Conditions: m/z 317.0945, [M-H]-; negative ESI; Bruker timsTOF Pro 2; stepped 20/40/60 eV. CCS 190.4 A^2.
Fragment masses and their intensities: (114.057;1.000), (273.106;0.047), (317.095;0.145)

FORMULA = C16H15FN2O4
RDBE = 10
SMILES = O=C(O)C1CCCN1C(=O)Cc1coc(-c2ccc(F)cc2)n1
